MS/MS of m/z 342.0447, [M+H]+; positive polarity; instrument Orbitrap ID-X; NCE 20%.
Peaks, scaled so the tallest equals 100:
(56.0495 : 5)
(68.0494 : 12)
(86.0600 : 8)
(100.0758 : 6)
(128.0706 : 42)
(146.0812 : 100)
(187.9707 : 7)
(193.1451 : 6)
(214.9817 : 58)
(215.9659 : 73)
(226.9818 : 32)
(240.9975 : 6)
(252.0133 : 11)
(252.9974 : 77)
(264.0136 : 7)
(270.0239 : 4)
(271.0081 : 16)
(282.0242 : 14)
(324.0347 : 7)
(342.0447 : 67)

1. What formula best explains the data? C13H16BrN3O3
2. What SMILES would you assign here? COCC(=O)NC1CN(C(=O)c2nc(C)ccc2Br)C1
